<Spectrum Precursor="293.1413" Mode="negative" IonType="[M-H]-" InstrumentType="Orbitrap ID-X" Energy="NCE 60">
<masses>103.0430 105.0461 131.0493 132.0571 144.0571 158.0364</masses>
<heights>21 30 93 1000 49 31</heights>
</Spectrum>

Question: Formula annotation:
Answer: C17H18N4O
Question: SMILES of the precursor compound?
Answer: C(C)(CNC(=O)Nc1ccc2[nH]ncc2c1)c1ccccc1
